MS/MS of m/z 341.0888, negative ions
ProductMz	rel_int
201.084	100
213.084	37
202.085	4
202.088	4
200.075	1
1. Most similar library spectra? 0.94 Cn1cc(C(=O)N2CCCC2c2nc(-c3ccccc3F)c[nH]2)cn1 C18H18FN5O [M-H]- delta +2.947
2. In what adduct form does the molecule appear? [M-H]-
3. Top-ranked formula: C17H15FN4OS
4. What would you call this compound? 4-{2-[4-(2-fluorophenyl)-1H-imidazol-2-yl]pyrrolidine-1-carbonyl}-1,3-thiazole
5. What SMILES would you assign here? c1scnc1C(=O)N1CCCC1c1nc(-c2ccccc2F)c[nH]1
6. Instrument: Bruker timsTOF Pro 2
7. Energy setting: 40 eV
8. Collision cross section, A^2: 179.5
